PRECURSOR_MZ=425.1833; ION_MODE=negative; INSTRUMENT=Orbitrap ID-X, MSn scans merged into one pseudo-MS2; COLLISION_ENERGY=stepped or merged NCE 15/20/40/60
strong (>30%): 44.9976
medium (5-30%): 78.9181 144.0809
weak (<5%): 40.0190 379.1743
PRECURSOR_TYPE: [M+HCOO]-. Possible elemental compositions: C21H24N4O3 (+0.7 ppm), C10H27ClF2N8O3 (-3.1 ppm), C19H29N2O4P (-3.7 ppm); 35 CHNOPSFCl formulas within 5 ppm. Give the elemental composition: C21H24N4O3. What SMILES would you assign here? CCOc1cc(CNC(=O)c2cn(-c3ccc(C)c(C)c3)nn2)ccc1OC.
